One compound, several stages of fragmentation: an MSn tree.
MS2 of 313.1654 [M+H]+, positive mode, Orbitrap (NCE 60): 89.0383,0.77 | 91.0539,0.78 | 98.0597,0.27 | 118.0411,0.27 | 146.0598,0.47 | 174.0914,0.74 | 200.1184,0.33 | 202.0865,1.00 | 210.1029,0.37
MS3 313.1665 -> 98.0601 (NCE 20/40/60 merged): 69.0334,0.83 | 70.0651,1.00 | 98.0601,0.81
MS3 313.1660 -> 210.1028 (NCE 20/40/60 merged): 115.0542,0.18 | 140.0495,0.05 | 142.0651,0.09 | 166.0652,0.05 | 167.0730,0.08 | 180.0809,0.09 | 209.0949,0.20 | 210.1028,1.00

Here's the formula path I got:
C17H21N4O2+ -(C12H13N3O)-> C5H8NO+
C17H21N4O2+ -(C4H9NO2)-> C13H12N3+
formula: C17H20N4O2
smiles: Cc1[nH]nc(NC(=O)c2ccc(CN3CCCC3=O)cc2)c1C
